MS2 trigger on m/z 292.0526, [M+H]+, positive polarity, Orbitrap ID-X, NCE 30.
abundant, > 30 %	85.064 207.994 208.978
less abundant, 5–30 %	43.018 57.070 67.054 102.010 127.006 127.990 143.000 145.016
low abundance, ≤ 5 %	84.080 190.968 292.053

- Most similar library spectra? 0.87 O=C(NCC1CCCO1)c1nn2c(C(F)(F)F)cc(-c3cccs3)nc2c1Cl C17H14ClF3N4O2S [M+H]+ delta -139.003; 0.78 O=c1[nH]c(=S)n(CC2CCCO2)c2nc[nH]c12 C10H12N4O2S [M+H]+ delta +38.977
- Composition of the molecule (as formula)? C10H14ClN3O3S
- Fragment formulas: 207.994 C5H7ClN3O2S+; 127.006 C5H4ClN2+; 85.064 C5H9O+; 57.070 C4H9+; 43.018 C2H3O+
- Canonical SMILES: CC1(NS(=O)(=O)c2cc(Cl)cnc2N)CCOC1
